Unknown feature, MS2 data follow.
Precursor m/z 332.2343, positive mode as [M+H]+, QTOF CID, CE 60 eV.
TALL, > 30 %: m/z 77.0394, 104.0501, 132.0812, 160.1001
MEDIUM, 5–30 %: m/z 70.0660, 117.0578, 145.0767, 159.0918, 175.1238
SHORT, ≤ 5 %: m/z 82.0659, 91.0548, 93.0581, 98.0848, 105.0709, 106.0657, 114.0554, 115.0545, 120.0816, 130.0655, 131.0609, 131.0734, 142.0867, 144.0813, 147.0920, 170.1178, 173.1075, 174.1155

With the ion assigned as [M+H]+, the free molecule has mass 332.2343 - 1.0073 = 331.2270.
Neutral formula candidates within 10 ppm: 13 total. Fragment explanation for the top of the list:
C19H29N3O2 +3.2 ppm, 82%
C14H27F2N7 -7.8 ppm, 21%
C24H29N -9.0 ppm, 59%
Note: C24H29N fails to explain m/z 160.1001, but C19H29N3O2 accounts for it as C10H12N2+.
The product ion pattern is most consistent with C19H29N3O2 (mass error +3.2 ppm, RDBE 7).
Candidate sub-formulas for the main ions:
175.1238 C11H15N2+, loss of C8H15NO2
160.1001 C10H12N2+, loss of C9H18NO2
159.0918 C10H11N2+, loss of C9H19NO2
145.0767 C9H9N2+, loss of C10H21NO2
117.0578 C8H7N+, loss of C11H23N2O2
104.0501 C7H6N+, loss of C12H24N2O2
91.0548 C7H7+, loss of C12H23N3O2
77.0394 C6H5+, loss of C13H25N3O2
70.0660 C4H8N+, loss of C15H22N2O2
Suggested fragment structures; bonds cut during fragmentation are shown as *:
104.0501 *CCc1ccncc1
Correct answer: O=C(CCc1ccncc1)NC1CCN(C2CCCCC2O)CC1 with formula C19H29N3O2
